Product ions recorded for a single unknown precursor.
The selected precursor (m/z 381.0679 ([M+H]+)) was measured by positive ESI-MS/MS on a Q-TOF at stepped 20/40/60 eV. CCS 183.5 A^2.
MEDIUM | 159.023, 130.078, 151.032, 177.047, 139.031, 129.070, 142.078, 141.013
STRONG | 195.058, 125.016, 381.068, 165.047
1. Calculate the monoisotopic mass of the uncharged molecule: 380.0598
2. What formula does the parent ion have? C17H18ClN2O4S+
3. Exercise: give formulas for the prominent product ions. 195.058 C11H12ClO+; 165.047 C10H10Cl+; 125.016 C7H6Cl+
4. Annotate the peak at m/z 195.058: C11H12ClO+
5. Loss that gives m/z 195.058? C6H6N2O3S
6. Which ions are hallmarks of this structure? 125.016 = chlorobenzyl
7. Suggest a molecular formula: C17H17ClN2O4S
8. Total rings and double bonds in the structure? 10
9. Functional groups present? carboxylic acid; amide; benzene ring; thiazole; aryl chloride
10. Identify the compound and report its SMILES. s1cc(C(=O)O)nc1CNC(=O)C1(c2cccc(Cl)c2)CCOCC1
11. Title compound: 2-({[4-(3-chlorophenyl)oxan-4-yl]formamido}methyl)-1,3-thiazole-4-carboxylic acid
